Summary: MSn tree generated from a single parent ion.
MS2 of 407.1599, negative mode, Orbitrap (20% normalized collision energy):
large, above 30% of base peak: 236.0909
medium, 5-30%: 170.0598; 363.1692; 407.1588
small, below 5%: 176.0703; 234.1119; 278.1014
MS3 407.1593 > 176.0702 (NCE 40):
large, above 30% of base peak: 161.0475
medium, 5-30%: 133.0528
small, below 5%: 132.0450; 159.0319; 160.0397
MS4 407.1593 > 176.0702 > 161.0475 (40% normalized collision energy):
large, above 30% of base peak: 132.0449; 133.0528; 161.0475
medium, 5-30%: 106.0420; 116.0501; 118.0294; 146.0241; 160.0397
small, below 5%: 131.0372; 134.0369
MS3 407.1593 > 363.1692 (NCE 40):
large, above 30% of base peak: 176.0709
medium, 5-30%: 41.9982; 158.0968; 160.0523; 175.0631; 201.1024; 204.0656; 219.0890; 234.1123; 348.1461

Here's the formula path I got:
C23H23N2O5- -(CO2)-> C22H23N2O3-
1. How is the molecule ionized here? [M-H]-
2. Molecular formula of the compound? C23H24N2O5
3. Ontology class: Organoheterocyclic compounds > Indoles and derivatives > Tryptamines and derivatives
4. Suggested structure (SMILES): COc1cc2c(cc1OC)CN(C(=O)CCc1c[nH]c3ccccc13)C(C(=O)O)C2
